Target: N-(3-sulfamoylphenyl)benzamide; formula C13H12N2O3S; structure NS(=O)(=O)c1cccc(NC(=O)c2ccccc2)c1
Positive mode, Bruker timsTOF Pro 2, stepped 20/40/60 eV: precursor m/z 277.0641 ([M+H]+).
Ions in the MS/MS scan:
strong (>30%): 77.0391 [C6H5+] 105.0340 [C7H5O+] 196.0762 [C13H10NO+]
medium (5-30%): 170.0603 178.0652 [C13H8N+] 260.0376 [C13H10NO3S+]
weak (<5%): 151.0535 167.0732 [C12H9N+] 168.0805 [C12H10N+] 195.0678 [C13H9NO+] 277.0644 [C13H13N2O3S+]
